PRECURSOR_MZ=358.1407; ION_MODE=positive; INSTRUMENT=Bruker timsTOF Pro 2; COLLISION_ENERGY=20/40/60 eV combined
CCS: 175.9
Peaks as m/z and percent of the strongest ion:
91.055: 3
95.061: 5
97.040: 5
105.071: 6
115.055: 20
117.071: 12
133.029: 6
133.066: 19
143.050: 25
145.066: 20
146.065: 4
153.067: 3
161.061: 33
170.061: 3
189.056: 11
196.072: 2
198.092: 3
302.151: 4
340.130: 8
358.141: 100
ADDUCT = [M+H]+
NEUTRAL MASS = 357.1325
PRECURSOR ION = C18H20N3O5+
FRAGMENTS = 340.130 C18H18N3O4+, 189.056 C11H9O3+, 161.061 C10H9O2+, 145.066 C10H9O+, 143.050 C10H7O+, 133.066 C9H9O+, 117.071 C9H9+, 115.055 C9H7+
NEUTRAL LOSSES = H2O (water) to 340.130
FORMULA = C18H19N3O5
RDBE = 11
GROUPS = lactone, amide, benzene ring
SMILES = Cc1noc(COC2CN(C(=O)C3(C)Cc4ccccc4C(=O)O3)C2)n1
